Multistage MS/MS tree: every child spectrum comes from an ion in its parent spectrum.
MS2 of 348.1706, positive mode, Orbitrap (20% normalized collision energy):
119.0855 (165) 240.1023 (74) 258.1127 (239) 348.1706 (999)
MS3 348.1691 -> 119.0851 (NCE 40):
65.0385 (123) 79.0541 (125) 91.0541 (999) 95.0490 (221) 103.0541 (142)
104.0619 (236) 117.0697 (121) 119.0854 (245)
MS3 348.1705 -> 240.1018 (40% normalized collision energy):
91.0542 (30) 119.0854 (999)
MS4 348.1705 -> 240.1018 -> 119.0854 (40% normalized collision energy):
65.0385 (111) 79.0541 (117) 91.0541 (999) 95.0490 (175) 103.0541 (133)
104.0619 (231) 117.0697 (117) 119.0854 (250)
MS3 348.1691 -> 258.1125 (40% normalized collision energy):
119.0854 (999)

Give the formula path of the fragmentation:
C21H22N3O2+ -(C12H11N3O2)-> C9H11+
C21H22N3O2+ -(C6H8N2)-> C15H14NO2+ -(C6H3NO2)-> C9H11+
Name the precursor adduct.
[M+H]+
Give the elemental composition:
C21H21N3O2
Structure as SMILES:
Cc1ccc(C)c(Cn2cccc(C(=O)Nc3cccc(C)n3)c2=O)c1
